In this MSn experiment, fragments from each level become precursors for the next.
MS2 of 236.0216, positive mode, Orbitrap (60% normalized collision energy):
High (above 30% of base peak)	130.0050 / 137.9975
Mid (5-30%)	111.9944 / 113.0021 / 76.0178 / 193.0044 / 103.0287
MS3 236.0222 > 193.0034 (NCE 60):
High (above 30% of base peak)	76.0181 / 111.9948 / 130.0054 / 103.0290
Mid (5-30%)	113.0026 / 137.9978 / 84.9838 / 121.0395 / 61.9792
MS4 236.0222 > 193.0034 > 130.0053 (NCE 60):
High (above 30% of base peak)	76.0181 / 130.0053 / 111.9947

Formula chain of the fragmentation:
C10H7ClN3O2+ -(C2H3O)-> C8H4ClN3O+
ADDUCT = [M+H-H2O]+
FORMULA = C10H8ClN3O3
SMILES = COc1cc(C(=O)O)n(-c2ncccc2Cl)n1
